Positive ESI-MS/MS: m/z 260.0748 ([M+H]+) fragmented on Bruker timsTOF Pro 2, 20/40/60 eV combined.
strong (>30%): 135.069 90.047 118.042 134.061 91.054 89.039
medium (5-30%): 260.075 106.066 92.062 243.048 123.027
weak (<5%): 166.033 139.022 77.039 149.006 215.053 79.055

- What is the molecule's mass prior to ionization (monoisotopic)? 259.0667
- Best-matching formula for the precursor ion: C14H14NO2S+
- Annotate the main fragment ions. 135.069 C8H9NO+; 134.061 C8H8NO+; 118.042 C8H6O+; 91.054 C7H7+; 90.047 C7H6+
- Propose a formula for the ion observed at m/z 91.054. C7H7+
- From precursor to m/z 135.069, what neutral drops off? C6H5OS
- Telltale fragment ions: 91.054 = benzyl/tropylium
- Provide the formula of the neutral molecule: C14H13NO2S
- Ring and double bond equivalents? 9
- List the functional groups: amide, phenol, thioether, benzene ring
- Candidate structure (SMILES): NC(=O)c1ccc(CSc2ccc(O)cc2)cc1
